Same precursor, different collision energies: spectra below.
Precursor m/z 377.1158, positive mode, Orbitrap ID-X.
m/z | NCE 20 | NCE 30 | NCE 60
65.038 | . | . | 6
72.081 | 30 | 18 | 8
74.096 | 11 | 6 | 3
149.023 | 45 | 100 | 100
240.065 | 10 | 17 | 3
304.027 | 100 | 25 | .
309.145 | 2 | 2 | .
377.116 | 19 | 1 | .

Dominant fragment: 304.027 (C14H10NO5S+) at low energy, 149.023 (C8H5O3+) at high energy.
What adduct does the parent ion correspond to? [M+H]+. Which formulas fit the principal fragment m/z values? 304.027 C14H10NO5S+, 240.065 C14H10NO3+, 149.023 C8H5O3+, 74.096 C4H12N+, 72.081 C4H10N+. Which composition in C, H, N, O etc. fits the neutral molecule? C18H20N2O5S. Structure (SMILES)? CCN(CC)S(=O)(=O)c1ccc(NC(=O)c2ccc3c(c2)OCO3)cc1.
